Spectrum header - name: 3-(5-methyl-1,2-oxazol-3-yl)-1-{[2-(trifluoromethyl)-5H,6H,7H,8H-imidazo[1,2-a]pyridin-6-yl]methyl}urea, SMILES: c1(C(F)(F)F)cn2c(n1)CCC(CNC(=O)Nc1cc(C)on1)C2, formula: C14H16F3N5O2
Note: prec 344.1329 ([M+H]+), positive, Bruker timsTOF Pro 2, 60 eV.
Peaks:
S, above 30% of base peak at m/z 168.0498, 183.0733, 189.0642, 226.0789, 246.0862.
M, 5-30% at m/z 96.0445, 130.0344, 149.0327, 150.0402, 163.0671, 187.0485, 203.0795.
